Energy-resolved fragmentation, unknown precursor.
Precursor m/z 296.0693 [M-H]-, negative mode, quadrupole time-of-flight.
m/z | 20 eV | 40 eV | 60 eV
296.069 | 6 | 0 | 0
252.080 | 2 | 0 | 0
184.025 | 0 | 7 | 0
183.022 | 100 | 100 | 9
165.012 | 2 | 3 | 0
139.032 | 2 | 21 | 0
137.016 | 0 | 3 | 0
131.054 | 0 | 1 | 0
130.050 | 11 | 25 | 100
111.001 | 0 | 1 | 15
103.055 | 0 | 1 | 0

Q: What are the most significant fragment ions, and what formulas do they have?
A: 139.032 C8H8Cl-; 130.050 C5H8NO3-; 111.001 C6H4Cl-
Q: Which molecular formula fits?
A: C14H16ClNO4
Q: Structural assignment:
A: O=C(O)C1COCCN1C(=O)CCc1ccc(Cl)cc1
